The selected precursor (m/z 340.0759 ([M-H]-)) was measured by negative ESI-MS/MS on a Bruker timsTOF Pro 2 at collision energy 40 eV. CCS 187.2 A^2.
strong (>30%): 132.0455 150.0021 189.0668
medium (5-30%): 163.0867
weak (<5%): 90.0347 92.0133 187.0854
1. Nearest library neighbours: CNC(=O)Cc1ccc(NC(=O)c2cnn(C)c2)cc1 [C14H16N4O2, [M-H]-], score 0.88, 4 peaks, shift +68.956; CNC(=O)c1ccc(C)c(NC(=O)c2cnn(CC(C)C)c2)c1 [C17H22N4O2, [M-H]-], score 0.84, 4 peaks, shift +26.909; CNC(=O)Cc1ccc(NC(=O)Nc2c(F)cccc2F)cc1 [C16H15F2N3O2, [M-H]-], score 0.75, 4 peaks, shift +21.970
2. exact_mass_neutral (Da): 341.0834
3. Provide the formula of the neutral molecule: C17H15N3O3S
4. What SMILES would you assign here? CNC(=O)c1ccc(C)c(NC(=O)c2csc(-c3ccoc3)n2)c1
